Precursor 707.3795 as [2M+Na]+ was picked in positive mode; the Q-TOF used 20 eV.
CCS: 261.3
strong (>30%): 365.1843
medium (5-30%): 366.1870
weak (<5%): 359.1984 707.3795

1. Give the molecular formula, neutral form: C20H26N2O3
2. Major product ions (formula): 365.1843 C20H26N2NaO3+
